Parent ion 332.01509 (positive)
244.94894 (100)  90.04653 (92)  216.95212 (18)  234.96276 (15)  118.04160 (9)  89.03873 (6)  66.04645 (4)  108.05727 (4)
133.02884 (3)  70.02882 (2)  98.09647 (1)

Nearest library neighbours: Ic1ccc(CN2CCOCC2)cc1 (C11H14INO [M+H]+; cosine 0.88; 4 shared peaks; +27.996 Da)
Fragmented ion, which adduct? [M+H]+
Molecular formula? C12H14INO2
Deduce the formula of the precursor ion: C12H15INO2+
Annotation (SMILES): Cc1ccc(C(=O)N2CCOCC2)cc1I
MS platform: Orbitrap ID-X
Energy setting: NCE 60
